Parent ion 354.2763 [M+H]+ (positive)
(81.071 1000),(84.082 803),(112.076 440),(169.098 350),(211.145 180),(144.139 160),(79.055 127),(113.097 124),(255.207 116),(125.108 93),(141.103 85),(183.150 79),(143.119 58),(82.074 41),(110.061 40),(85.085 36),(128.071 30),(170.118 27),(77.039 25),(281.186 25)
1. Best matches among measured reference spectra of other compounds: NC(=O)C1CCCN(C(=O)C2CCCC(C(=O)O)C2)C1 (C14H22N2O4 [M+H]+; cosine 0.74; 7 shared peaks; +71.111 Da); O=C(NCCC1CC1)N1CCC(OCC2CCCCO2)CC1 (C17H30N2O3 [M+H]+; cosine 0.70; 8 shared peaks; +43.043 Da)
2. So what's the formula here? C19H35N3O3
3. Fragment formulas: 211.145 C11H19N2O2+, 169.098 C8H13N2O2+, 112.076 C6H10NO+, 84.082 C5H10N+, 81.071 C6H9+
4. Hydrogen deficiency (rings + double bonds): 4
5. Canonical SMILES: COC1CCC(N(C)C(=O)C2CCCN(C(=O)NCC(C)C)C2)CC1
6. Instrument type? Bruker timsTOF Pro 2
7. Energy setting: 40 eV
8. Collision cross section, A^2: 195.1
